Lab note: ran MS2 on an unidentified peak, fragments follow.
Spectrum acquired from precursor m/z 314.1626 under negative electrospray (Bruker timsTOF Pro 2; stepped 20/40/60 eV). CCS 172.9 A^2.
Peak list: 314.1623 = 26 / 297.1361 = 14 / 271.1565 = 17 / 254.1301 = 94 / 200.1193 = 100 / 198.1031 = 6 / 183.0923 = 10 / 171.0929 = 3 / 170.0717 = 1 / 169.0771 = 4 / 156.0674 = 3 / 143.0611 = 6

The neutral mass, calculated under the [M-H]- assumption, is 314.1626 + 1.0073 = 315.1699 Da.
Of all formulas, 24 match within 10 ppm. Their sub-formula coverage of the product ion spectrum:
C8H23ClFN9O +0.2 ppm, 48%
C16H21N5O2 +1.1 ppm, 90%
C14H20F3N5 +8.9 ppm, 46%
Final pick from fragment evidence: C16H21N5O2, at +1.1 ppm, RDBE 9.
Product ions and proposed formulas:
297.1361 C16H17N4O2-, loss of ammonia (H3N)
271.1565 C15H19N4O-, loss of isocyanic acid (CHNO)
254.1301 C15H16N3O-, loss of CH4N2O
200.1193 C12H14N3-, loss of C4H6N2O2
198.1031 C12H12N3-, loss of C4H8N2O2
183.0923 C12H11N2-, loss of C4H9N3O2
171.0929 C11H11N2-, loss of C5H9N3O2
169.0771 C11H9N2-, loss of C5H11N3O2
143.0611 C9H7N2-, loss of C7H13N3O2
Best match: NC(=O)NCCC(=O)N1CCC(c2nc3ccccc3[nH]2)CC1 [C16H21N5O2]
